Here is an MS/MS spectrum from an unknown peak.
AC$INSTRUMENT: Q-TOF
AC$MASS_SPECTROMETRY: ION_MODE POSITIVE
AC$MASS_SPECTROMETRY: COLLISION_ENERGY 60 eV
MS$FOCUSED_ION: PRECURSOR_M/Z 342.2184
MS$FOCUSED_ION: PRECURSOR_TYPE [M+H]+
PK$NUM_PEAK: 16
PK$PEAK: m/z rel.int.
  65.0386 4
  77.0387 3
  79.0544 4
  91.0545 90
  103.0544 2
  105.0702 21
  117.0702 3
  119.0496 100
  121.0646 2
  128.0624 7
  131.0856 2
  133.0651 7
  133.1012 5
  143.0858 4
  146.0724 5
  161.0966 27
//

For [M+H]+ the neutral molecule weighs 342.2184 - 1.0073 = 341.2111.
Filtering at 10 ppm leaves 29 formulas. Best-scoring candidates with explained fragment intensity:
C17H28FN3O3 -1.0 ppm, 99%
C20H27N3O2 +2.3 ppm, 100%
C18H32NO3P -2.5 ppm, 99%
C13H24FN9O +6.9 ppm, 100%
C17H31N3O2S -7.5 ppm, 96%
Result: C20H27N3O2 (+2.3 ppm, RDBE 9). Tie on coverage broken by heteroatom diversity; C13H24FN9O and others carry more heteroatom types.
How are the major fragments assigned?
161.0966 C11H13O+, loss of C9H15N3O
133.0651 C9H9O+, loss of C11H19N3O
119.0496 C8H7O+, loss of C12H21N3O
105.0702 C8H9+, loss of C12H19N3O2
91.0545 C7H7+, loss of C13H21N3O2; benzyl/tropylium
Substructures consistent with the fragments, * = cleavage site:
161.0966 *Cc1cccc2c1OC(C)(C)C2
Record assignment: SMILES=c1(CNC2CCOC2c2nccn2CC)cccc2c1OC(C)(C)C2; formula=C20H27N3O2
